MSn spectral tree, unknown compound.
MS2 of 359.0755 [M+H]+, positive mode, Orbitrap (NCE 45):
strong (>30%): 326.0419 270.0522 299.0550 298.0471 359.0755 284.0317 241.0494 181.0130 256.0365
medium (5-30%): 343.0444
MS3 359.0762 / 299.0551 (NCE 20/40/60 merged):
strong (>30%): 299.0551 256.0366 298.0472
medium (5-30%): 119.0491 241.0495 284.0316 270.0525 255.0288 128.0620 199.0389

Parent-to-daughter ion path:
C18H15O8+, minus C2H4O2 gives C16H11O6+
Formula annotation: C18H14O8. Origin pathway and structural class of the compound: Shikimates and Phenylpropanoids / Isoflavonoids. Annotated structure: COc1cc(-c2coc3cc4c(c(O)c3c2=O)OCO4)cc(O)c1OC. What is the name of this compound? Dichotomitin.
